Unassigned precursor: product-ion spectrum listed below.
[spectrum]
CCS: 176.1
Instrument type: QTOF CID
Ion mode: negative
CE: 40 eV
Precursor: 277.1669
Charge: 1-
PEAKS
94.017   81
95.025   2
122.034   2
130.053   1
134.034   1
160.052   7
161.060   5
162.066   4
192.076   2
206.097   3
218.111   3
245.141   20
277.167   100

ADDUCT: [M-H]-
NEUTRAL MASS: 278.1743
FRAGMENTS: 245.141 C13H17N4O-, 162.066 C8H8N3O-, 160.052 C8H6N3O-, 94.017 C4H2N2O-
NEUTRAL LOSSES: CH4O (methanol) to 245.141
FORMULA: C14H22N4O2
GROUPS: amide; methoxy; tertiary amine; pyrrolidine; pyrazole
SMILES: N1(CC2CC(OC)CN2C(=O)c2cn[nH]c2)CCCC1
